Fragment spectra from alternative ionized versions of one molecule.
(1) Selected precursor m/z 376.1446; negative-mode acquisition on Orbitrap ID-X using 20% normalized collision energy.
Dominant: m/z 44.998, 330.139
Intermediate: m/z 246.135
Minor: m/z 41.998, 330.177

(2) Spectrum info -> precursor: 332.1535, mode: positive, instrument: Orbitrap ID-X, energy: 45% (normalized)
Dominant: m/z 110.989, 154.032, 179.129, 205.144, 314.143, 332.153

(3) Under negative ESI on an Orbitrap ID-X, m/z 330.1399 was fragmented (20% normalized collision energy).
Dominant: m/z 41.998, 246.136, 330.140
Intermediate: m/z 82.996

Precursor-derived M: 331.1464 from 376.1446 as [M+HCOO]-, 331.1462 from 332.1535 as [M+H]+, 331.1472 from 330.1399 as [M-H]-.
Question: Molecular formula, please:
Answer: C16H21N5OS
Question: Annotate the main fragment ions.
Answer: from the [M-H]- precursor, 246.136 C12H16N5O-, 82.996 C4H3S-, 41.998 CNO-
Question: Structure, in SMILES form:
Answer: Cc1nc(NCCNC(=O)c2cccs2)cc(N2CCCC2)n1
